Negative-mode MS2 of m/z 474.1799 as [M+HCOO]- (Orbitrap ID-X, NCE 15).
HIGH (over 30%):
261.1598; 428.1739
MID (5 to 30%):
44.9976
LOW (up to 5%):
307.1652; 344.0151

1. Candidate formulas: C23H28ClN3O3 (-0.5 ppm), C18H28ClF4N3O2 (+2.5 ppm), C22H25F2N5S (+4.2 ppm), C20H35Cl2F2NS (-4.3 ppm); 65 CHNOPSFCl formulas within 5 ppm
2. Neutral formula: C23H28ClN3O3
3. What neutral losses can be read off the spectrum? CH2O2 (formic acid from the adduct) to 428.1739
4. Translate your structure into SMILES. COc1cccc(CNC(=O)C2(C)CCN(C(=O)Nc3ccc(C)c(Cl)c3)CC2)c1
5. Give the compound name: N1-(3-CHLORO-4-METHYLPHENYL)-N4-[(3-METHOXYPHENYL)METHYL]-4-METHYLPIPERIDINE-1,4-DICARBOXAMIDE
